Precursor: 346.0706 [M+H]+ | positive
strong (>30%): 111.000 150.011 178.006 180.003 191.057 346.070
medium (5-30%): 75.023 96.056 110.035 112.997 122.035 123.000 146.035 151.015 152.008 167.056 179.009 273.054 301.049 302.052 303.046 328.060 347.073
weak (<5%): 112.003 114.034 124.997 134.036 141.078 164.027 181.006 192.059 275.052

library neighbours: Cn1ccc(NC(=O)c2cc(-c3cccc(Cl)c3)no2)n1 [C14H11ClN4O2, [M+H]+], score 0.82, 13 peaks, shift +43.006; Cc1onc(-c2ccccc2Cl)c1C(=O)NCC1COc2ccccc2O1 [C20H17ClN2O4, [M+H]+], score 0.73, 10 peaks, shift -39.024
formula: C15H12ClN5O3
fragments: 301.049 C14H10ClN4O2+, 273.054 C13H10ClN4O+, 191.057 C8H7N4O2+, 178.006 C9H5ClNO+, 150.011 C8H5ClN+, 122.035 C5H4N3O+, 111.000 C6H4Cl+, 96.056 C4H6N3+
neutral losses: CH3NO (formamide (or NH3 + CO)) to 301.049
groups: amide, benzene ring, pyrazole, aryl chloride
smiles: c1(-c2cc(C(=O)Nc3ccn(CC(N)=O)n3)on2)cccc(Cl)c1
instrument: Bruker timsTOF Pro 2
collision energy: 20/40/60 eV combined
ccs: 187.7
